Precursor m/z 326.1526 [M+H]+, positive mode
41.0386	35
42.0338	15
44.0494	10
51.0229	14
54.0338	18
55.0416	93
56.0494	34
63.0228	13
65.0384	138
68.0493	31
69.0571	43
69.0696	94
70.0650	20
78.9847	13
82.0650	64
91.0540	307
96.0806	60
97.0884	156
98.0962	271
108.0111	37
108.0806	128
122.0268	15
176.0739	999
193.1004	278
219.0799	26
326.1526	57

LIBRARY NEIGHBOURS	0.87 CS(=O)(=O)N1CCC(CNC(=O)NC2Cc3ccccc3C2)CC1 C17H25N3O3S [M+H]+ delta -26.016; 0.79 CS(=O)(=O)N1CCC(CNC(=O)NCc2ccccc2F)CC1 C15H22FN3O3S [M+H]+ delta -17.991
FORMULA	C15H23N3O3S
FRAGMENTS	193.1004 C7H17N2O2S+, 176.0739 C7H14NO2S+, 91.0540 C7H7+
RDBE	6
GROUPS	sulfonamide, urea, benzene ring, piperidine
SMILES	c1cccc(CNC(=O)NCC2CCN(S(C)(=O)=O)CC2)c1
INSTRUMENT	Orbitrap ID-X, MSn scans merged into one pseudo-MS2
COLLISION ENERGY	stepped or merged NCE 20/30/40/60
